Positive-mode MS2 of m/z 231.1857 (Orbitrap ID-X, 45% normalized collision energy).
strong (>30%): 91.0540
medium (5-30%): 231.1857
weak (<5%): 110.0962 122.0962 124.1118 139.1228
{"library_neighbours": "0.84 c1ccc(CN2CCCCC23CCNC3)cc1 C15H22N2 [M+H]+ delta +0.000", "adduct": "[M+H]+", "formula": "C15H22N2", "precursor_ion": "C15H23N2+", "smiles": "c1ccc(CN2CCC3(CCNC3)CC2)cc1", "name": "8-benzyl-2,8-diazaspiro[4.5]decane"}
